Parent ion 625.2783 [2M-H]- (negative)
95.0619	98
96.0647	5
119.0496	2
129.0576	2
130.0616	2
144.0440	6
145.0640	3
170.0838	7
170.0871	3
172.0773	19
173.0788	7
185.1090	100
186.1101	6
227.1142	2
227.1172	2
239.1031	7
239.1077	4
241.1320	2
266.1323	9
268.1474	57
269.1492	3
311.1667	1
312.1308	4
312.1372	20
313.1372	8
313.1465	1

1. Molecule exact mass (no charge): 313.1426
2. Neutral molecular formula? C17H19N3O3
3. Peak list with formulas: 312.1372 C17H18N3O3-, 268.1474 C16H18N3O-, 185.1090 C12H13N2-, 172.0773 C11H10NO-, 95.0619 C5H7N2-
4. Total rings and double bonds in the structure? 10
5. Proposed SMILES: Cc1cc(C)n(Cc2ccc(C(=O)NC3(C(=O)O)CC3)cc2)n1
6. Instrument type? Bruker timsTOF Pro 2
7. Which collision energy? 60 eV
8. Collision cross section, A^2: 257.5
